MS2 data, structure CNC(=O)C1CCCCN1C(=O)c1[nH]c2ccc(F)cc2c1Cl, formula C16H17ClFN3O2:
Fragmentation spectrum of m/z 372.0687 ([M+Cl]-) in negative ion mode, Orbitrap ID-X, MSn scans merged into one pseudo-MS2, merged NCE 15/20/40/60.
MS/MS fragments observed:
strong (>30%): 168.0019 [C8H4ClFN-] 336.0919 [C16H16ClFN3O2-]
medium (5-30%): 128.0712
weak (<5%): 192.9967 [C9H3ClFN2-] 225.0233 [C10H7ClFN2O-]
